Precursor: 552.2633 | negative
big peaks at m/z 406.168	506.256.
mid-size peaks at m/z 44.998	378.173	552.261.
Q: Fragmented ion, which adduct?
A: [M+HCOO]-
Q: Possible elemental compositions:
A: C27H41NO6S (-0.7 ppm), C26H36F3N5S (+1.5 ppm), C36H33N3 (-4.6 ppm); 90 CHNOPSFCl formulas within 5 ppm
Q: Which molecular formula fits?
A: C27H41NO6S
Q: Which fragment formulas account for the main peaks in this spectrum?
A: 506.256 C27H40NO6S-
Q: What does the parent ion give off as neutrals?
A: CH2O2 (formic acid from the adduct) to 506.256
Q: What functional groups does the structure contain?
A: lactone; ketone; alcohol; thiazole; epoxide
Q: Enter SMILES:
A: CC(=Cc1csc(C)n1)C1CC2OC2(C)CCCC(C)C(O)C(C)C(=O)C(C)(C)C(O)CC(=O)O1
Q: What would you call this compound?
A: Epothilone B
Q: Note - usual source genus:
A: Sorangium
Q: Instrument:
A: Orbitrap ID-X
Q: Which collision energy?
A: 15% (normalized)
